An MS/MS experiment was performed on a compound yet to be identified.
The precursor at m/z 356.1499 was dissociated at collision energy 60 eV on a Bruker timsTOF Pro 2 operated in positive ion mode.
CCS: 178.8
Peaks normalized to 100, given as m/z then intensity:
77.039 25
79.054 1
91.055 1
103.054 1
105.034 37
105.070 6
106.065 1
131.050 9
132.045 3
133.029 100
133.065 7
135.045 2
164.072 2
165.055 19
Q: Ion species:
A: [M+H]+
Q: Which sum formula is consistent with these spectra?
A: C20H21NO5
Q: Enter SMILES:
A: COc1ccc(CNC(=O)CC2CCOc3ccccc32)cc1C(=O)O
